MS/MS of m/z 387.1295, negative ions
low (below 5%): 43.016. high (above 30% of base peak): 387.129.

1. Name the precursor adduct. [M-H]-
2. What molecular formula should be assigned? C19H21FN4O2S
3. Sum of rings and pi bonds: 11
4. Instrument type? Orbitrap ID-X
5. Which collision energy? NCE 20%
